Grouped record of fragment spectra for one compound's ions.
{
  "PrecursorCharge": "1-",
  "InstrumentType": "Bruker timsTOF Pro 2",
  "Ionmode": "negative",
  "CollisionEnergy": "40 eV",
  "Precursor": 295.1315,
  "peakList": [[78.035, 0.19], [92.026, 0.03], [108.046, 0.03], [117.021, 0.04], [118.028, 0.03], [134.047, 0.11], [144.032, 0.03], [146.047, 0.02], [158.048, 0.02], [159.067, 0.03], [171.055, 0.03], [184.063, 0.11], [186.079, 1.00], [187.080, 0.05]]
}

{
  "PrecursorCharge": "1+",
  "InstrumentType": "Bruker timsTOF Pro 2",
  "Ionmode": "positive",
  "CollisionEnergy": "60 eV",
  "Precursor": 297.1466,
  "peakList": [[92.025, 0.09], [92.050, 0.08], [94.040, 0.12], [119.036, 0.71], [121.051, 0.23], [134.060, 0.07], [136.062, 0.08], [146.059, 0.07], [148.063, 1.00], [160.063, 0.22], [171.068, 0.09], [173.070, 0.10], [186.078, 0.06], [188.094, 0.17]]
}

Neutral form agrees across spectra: 296.1388 from 295.1315 as [M-H]-; 296.1393 from 297.1466 as [M+H]+.
What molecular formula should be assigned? C15H16N6O. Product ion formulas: from the [M-H]- precursor, 186.079 C9H8N5-, 184.063 C9H6N5-, 134.047 C5H4N5-, 117.021 C5HN4-, 78.035 C5H4N-. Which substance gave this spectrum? 6-{3-[(pyridin-4-yl)methoxy]pyrrolidin-1-yl}-7H-purine. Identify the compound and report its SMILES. c1cc(COC2CCN(c3ncnc4nc[nH]c34)C2)ccn1.
